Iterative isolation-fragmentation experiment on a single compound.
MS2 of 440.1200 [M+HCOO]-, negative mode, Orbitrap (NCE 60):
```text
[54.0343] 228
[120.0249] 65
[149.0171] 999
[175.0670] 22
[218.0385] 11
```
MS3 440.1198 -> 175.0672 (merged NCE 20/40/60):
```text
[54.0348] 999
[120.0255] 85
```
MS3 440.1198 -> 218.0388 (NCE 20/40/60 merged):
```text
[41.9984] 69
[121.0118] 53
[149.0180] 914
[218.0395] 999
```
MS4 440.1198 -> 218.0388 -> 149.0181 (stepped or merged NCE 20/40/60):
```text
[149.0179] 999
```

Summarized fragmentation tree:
C21H19FN5O3S- -(C11H11FN2O2)-> C10H8N3OS- -(C3H3NO)-> C7H5N2S-
Anyone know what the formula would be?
C20H18FN5OS
Tentative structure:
Cn1nc(-c2ccc(F)cc2)cc1C(=O)NCCn1ccc(-c2ccsc2)n1
